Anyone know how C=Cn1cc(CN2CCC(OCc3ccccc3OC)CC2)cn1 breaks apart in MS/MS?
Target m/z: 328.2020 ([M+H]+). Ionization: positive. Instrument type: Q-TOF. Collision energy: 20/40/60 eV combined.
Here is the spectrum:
m/z;rel. int.;Annotation
80.0495;44;C5H6N+
81.0450;75;C4H5N2+
91.0542;93;C7H7+
107.0606;999;C6H7N2+
121.0651;169;C8H9O+
220.1336;36;C13H18NO2+
328.2023;182;C19H26N3O2+
Collision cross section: 184.2
